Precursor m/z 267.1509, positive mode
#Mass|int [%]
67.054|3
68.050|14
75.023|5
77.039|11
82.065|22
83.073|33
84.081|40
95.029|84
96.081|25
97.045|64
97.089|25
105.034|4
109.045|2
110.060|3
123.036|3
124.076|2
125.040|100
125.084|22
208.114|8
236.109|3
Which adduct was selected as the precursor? [M+H]+. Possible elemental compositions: C7H19FN8S (-0.4 ppm), C16H23ClO (-0.4 ppm), C14H19FN2O2 (+2.1 ppm), C9H20ClFN6 (+5.3 ppm), C7H16F2N8O (+7.9 ppm); 12 CHNOPSFCl formulas within 10 ppm. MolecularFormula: C14H19FN2O2. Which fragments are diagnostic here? 84.081 = tetrahydropyridinium (piperidine type), 77.039 = phenyl. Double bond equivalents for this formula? 6. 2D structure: CNC1CCCN(C(=O)COc2cccc(F)c2)C1. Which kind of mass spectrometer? Bruker timsTOF Pro 2. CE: 40 eV. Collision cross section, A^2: 155.5.
